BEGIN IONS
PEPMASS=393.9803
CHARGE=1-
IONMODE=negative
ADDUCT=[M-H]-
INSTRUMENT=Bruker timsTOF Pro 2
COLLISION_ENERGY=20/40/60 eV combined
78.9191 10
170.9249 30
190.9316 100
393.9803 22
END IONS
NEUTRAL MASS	394.9881
FORMULA	C16H9BrF3N3O
DIAGNOSTIC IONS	78.9191 = bromide
SMILES	O=C(Nc1ccnn1-c1cccc(F)c1)c1c(F)cc(Br)cc1F
